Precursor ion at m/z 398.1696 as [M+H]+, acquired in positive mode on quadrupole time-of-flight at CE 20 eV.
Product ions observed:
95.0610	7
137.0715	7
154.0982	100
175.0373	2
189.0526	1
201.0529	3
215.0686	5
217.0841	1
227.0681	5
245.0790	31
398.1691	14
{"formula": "C19H22F3N3O3", "smiles": "Cn1cc(CCC(=O)NC2(c3cccc(OC(F)(F)F)c3)CCOCC2)cn1"}
